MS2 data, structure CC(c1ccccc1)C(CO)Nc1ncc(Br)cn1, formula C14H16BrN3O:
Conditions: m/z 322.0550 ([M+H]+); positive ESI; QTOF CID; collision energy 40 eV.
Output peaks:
**Large (> 30 %)** 91.054 [C7H7+] 105.070 [C8H9+]
**Medium (5–30 %)** 77.038 [C6H5+] 79.054 [C6H7+] 103.054 [C8H7+] 107.049 131.086 [C10H11+] 173.967 [C4H5BrN3+] 185.967 [C5H5BrN3+]
**Small (≤ 5 %)** 95.048 116.063 [C9H8+] 119.085 [C9H11+] 129.070 [C10H9+]
Collision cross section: 164.0
